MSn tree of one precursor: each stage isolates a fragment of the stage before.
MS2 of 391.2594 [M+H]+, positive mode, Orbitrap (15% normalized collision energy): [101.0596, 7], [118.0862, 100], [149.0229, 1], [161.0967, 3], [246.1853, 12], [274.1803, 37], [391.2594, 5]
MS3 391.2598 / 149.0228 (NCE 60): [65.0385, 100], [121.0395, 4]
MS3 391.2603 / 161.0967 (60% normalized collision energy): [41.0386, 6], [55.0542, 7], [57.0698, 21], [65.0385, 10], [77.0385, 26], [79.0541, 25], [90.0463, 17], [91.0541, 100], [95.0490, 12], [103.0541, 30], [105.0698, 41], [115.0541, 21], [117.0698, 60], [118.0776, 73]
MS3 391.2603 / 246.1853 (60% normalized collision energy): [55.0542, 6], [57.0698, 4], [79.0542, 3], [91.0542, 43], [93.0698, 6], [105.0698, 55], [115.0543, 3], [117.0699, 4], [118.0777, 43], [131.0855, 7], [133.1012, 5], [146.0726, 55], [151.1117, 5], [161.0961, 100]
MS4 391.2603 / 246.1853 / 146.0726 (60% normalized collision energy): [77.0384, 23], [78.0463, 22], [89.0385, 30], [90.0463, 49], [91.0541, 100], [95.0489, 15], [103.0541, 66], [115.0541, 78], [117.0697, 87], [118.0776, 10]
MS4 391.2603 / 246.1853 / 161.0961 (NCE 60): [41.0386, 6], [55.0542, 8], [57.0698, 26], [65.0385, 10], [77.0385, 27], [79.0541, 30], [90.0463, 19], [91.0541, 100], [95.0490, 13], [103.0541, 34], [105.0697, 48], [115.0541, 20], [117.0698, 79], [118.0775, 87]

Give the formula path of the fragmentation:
C22H35N2O4+, minus C11H22N2O3 gives C11H13O+
C22H35N2O4+, minus C6H11NO3 gives C16H24NO+, minus C6H14N gives C10H10O+
C22H35N2O4+, minus C6H11NO3 gives C16H24NO+, minus C5H11N gives C11H13O+
What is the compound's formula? C22H34N2O4
Resolved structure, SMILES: COC(=O)CCCNC(=O)C(CC(C)C)NC(=O)c1ccc(C(C)(C)C)cc1
